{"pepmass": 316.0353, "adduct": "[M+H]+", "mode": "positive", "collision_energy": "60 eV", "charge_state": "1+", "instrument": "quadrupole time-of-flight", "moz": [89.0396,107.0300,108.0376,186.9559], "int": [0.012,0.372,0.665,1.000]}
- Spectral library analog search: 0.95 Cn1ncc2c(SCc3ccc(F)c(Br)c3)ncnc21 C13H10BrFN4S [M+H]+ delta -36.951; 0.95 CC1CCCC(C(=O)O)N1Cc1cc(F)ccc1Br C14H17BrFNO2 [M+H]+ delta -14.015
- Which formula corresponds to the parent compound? C13H15BrFNO2
- Candidate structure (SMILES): O=C(O)C1CCCN(Cc2cc(Br)ccc2F)C1
